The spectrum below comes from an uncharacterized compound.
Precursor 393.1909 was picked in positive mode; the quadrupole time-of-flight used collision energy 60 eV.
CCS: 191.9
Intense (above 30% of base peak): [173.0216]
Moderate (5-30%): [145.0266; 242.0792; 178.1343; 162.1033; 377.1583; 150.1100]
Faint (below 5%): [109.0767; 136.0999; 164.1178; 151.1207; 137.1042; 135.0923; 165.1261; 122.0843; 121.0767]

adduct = [M+H]+
neutral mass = 392.1824
precursor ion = C20H24F3N4O+
fragments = 242.0792 C12H11F3NO+, 173.0216 C8H4F3O+, 145.0266 C7H4F3+
formula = C20H23F3N4O
name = 4-methyl-2-(propan-2-yl)-6-{4-[2-(trifluoromethyl)benzoyl]piperazin-1-yl}pyrimidine
smiles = Cc1cc(N2CCN(C(=O)c3ccccc3C(F)(F)F)CC2)nc(C(C)C)n1
